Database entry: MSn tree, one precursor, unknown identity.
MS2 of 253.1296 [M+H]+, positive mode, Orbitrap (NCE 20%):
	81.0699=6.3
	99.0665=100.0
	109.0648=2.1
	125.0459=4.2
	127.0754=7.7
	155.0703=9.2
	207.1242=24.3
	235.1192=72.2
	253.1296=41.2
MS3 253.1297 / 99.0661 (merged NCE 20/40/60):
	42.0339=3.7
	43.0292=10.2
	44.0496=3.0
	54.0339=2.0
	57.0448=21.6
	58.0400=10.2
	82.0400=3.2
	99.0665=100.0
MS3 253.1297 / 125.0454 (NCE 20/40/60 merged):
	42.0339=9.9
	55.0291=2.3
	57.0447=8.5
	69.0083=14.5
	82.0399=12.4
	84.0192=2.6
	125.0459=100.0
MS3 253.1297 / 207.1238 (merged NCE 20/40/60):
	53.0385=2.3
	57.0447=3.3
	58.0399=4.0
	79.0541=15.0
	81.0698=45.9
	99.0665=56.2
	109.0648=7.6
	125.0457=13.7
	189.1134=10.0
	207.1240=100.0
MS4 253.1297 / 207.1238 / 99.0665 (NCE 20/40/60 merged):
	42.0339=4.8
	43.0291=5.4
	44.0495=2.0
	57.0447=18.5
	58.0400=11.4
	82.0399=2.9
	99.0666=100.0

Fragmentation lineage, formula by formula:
C11H17N4O3+, minus C8H10O3 gives C3H7N4+
C11H17N4O3+, minus C7H12O2 gives C4H5N4O+
C11H17N4O3+, minus CH2O2 gives C10H15N4O+, minus C7H8O gives C3H7N4+
1. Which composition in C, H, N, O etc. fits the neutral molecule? C11H16N4O3
2. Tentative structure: Cc1nc(NC(=O)C2CCCC(C(=O)O)C2)n[nH]1
